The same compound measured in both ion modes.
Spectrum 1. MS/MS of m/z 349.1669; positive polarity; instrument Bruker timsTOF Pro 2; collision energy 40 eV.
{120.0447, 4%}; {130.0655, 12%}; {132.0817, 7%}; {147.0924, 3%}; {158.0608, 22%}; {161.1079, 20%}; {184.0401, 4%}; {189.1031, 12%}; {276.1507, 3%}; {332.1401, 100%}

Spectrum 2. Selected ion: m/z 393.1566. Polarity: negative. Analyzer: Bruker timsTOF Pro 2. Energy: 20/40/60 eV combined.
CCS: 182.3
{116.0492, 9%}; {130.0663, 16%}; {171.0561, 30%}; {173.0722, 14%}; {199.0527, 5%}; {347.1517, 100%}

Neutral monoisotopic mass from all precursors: 348.1596 from 349.1669 as [M+H]+; 348.1584 from 393.1566 as [M+HCOO]-.
Q: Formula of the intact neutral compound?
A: C20H20N4O2
Q: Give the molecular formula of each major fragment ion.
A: from the [M+H]+ precursor, 332.1401 C20H18N3O2+; 189.1031 C11H13N2O+; 161.1079 C10H13N2+; 158.0608 C10H8NO+; 130.0655 C9H8N+
Q: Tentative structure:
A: NC(=O)c1cn(CC(=O)N2CCCC2c2cccnc2)c2ccccc12
Q: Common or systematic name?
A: 1-{2-oxo-2-[2-(pyridin-3-yl)pyrrolidin-1-yl]ethyl}-1H-indole-3-carboxamide
